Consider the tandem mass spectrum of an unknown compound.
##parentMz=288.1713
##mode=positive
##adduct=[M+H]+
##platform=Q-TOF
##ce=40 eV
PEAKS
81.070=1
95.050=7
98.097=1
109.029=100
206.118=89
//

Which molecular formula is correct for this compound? C16H21N3O2
Structural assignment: C(C1CCCCN1C(=O)c1ccc(C)o1)n1cc(C)cn1
